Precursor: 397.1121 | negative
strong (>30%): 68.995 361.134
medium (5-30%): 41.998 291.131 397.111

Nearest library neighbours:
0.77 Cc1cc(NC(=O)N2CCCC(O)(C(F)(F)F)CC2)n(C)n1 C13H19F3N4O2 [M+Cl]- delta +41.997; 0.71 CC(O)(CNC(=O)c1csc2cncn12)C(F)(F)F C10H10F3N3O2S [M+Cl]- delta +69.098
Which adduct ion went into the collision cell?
[M+Cl]-
Neutral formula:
C14H20F6N2O2
For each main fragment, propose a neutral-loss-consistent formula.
361.134 C14H19F6N2O2-, 291.131 C11H17F6N2-, 41.998 CNO-
What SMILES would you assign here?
C1(NC(=O)C(F)(F)F)CC(C)(C)CC(C)(CNC(=O)C(F)(F)F)C1
Instrument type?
Orbitrap ID-X
Which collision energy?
NCE 15/20/60 merged
